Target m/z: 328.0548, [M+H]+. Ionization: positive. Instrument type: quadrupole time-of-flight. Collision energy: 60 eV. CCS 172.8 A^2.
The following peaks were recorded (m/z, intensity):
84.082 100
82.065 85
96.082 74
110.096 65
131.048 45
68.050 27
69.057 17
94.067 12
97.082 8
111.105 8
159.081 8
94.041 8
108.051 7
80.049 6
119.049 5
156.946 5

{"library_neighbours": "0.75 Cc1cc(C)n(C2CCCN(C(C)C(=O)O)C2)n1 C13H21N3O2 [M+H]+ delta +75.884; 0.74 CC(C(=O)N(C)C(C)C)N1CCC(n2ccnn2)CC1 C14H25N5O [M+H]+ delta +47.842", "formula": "C14H18BrNO3", "fragments": "131.048 C9H7O+, 110.096 C7H12N+, 96.082 C6H10N+, 94.067 C6H8N+, 84.082 C5H10N+, 82.065 C5H8N+, 69.057 C4H7N+, 68.050 C4H6N+", "smiles": "CC(O)C(=O)N1CCC(Oc2cccc(Br)c2)CC1"}
